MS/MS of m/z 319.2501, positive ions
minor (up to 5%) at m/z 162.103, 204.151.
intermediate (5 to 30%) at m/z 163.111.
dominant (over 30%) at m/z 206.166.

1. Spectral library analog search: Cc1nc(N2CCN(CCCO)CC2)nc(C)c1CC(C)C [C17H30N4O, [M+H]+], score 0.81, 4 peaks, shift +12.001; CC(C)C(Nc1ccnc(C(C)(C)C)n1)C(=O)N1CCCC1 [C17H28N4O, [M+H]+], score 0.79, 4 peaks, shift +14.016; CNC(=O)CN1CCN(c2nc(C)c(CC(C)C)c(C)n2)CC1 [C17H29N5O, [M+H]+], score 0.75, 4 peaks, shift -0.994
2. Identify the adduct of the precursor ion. [M+H]+
3. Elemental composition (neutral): C18H30N4O
4. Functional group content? amide, piperidine, pyrimidine
5. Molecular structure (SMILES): Cc1nc(NC(C)C(=O)N2CCCCC2)nc(C)c1CC(C)C
6. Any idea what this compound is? 2-{[4,6-dimethyl-5-(2-methylpropyl)pyrimidin-2-yl]amino}-1-(piperidin-1-yl)propan-1-one
7. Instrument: Bruker timsTOF Pro 2
8. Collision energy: 40 eV
9. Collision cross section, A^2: 184.1
